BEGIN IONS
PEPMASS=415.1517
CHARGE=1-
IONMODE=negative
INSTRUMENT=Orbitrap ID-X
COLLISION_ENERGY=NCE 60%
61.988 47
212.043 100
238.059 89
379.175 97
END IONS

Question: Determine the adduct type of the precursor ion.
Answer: [M+Cl]-
Question: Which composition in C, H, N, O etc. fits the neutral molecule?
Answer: C19H23F3N4O
Question: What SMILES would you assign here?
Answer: FC(F)(F)c1nc(NC2CCN(CC3CCCO3)CC2)c2ccccc2n1
